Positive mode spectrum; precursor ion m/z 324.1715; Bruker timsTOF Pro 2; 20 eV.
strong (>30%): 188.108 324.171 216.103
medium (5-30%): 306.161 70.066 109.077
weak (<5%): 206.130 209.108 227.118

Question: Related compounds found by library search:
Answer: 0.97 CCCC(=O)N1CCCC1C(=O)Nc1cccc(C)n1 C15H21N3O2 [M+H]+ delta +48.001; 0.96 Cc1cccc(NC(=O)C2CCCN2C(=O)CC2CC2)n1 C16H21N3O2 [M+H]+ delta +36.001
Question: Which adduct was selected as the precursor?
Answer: [M+H]+
Question: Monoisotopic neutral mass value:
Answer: 323.1634
Question: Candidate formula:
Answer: C19H21N3O2
Question: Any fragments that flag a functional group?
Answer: 70.066 = pyrrolinium (proline/pyrrolidine immonium)
Question: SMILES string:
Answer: Cc1cccc(NC(=O)C2CCCN2C(=O)Cc2ccccc2)n1
Question: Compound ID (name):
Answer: N-(6-methylpyridin-2-yl)-1-(2-phenylacetyl)pyrrolidine-2-carboxamide
